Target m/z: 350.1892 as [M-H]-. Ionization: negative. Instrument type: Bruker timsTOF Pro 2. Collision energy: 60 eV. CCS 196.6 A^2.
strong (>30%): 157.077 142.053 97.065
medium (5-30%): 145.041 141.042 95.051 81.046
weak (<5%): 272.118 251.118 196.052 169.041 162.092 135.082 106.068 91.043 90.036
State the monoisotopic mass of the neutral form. 351.1947. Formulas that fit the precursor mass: C18H26FN3O3 (+1.9 ppm), C21H25N3O2 (+5.1 ppm), C16H26ClN7 (+7.6 ppm); 33 CHNOPSFCl formulas within 10 ppm. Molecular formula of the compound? C21H25N3O2. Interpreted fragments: 157.077 C10H9N2-, 142.053 C9H6N2-, 97.065 C6H9O-. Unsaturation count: 11. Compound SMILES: Cc1ccn(-c2ccc(C(=O)NC3C4CCOC4C34CCCC4)cc2)n1.
